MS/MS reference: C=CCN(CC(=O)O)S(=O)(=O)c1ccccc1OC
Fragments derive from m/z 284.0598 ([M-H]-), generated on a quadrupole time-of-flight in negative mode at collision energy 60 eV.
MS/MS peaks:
77.0395;0.58 (C6H5-)
93.0354;1.00 (C6H5O-)
105.0362;0.10 (C7H5O-)
108.0230;0.57
149.9630;0.02
